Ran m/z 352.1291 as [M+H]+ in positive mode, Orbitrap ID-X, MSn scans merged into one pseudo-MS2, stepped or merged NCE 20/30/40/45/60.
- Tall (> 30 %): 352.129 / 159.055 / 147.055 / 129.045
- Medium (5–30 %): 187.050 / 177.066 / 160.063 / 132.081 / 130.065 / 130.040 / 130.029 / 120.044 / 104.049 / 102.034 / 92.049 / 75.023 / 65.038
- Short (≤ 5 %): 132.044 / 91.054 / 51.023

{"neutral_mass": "351.1219", "fragments": "159.055 C9H7N2O+, 147.055 C8H7N2O+, 129.045 C8H5N2+", "formula": "C19H17N3O4", "smiles": "O=C(Cn1cnc2ccccc2c1=O)NC(Cc1ccccc1)C(=O)O"}
